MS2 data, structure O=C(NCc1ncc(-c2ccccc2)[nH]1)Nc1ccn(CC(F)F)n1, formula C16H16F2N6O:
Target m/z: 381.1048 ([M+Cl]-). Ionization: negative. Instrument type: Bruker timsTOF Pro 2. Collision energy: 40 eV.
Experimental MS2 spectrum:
{"mz": [172.088, 156.072, 156.069], "intensity": [100, 7, 7], "label": ["C10H10N3-", "", ""]}
